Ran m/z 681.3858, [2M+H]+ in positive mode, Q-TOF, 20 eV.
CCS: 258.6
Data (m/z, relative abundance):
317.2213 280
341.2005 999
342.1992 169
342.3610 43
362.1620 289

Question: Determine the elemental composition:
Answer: C19H24N4O2
